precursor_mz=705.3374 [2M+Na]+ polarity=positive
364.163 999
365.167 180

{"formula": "C19H23N3O3", "fragments": "364.163 C19H23N3NaO3+", "instrument": "Bruker timsTOF Pro 2", "collision_energy": "40 eV", "ccs": "274.4"}
